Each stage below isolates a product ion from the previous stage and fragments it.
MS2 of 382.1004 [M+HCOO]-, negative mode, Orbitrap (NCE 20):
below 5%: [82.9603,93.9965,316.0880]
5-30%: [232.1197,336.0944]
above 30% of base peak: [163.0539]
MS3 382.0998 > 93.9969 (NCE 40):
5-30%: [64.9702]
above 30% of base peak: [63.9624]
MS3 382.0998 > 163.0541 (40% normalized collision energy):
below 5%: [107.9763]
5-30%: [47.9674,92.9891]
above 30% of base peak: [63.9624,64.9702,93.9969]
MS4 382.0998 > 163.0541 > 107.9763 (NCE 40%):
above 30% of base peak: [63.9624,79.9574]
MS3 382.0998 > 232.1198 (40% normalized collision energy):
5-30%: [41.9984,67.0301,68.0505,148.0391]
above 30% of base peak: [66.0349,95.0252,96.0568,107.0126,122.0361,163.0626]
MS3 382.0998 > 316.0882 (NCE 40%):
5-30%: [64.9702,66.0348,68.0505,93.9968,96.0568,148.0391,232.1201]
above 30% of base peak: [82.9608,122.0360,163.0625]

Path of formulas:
C12H18F2N5O5S- -(C11H14F2N4O3)-> CH4NO2S-
C12H18F2N5O5S- -(C7H7F2N3O3)-> C5H11N2O2S-
C12H18F2N5O5S- -(CH3FO2)-> C11H15FN5O3S-
Candidate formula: C11H17F2N5O3S. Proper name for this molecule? N-[5-(difluoromethyl)-1-methyl-1H-pyrazol-4-yl]-3-(methylsulfamoyl)pyrrolidine-1-carboxamide. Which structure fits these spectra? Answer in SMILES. CNS(=O)(=O)C1CCN(C(=O)Nc2cnn(C)c2C(F)F)C1.
